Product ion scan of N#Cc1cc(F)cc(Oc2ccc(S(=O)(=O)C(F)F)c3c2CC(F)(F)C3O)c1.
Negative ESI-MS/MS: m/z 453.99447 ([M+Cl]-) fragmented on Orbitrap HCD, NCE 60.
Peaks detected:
{"peaks": [[136.01997, 1000, "C7H3FNO-"], [163.01970, 267, "C9H4FO2-"], [236.05081, 90], [244.03950, 348], [264.04559, 138], [282.03632, 77, "C16H6F2NO2-"], [284.05176, 88, "C16H8F2NO2-"], [347.00565, 60]]}
